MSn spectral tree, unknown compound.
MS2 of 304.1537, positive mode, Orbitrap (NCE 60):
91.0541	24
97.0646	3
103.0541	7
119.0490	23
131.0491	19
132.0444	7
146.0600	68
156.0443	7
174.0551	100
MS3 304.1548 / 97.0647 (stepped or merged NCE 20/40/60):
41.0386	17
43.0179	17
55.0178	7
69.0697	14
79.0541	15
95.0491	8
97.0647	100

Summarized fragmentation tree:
C17H22NO4+, minus C11H13NO3 gives C6H9O+
{"adduct": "[M+H]+", "formula": "C17H21NO4", "smiles": "COCc1c(C(=O)NC2(C)CCOCC2)oc2ccccc12", "name": "3-(methoxymethyl)-N-(4-methyloxan-4-yl)-1-benzofuran-2-carboxamide"}
